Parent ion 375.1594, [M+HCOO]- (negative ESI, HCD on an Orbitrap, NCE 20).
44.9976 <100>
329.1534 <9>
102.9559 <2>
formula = C15H26N2O4S
